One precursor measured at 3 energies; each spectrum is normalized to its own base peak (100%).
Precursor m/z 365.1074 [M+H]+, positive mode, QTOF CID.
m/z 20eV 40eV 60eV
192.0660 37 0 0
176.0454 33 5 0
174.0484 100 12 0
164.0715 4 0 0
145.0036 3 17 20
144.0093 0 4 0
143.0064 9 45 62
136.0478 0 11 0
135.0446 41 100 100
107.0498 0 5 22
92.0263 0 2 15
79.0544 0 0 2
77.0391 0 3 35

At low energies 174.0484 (C8H10ClFN+) dominates the spectrum; 135.0446 (C8H7O2+) does so at high energies.
FRAGMENTS: 192.0660 C10H10NO3+; 174.0484 C8H10ClFN+; 143.0064 C7H5ClF+; 135.0446 C8H7O2+; 77.0391 C6H5+
FORMULA: C18H18ClFN2O3
SMILES: COc1ccc(C(=O)NCC(=O)N(C)Cc2c(F)cccc2Cl)cc1
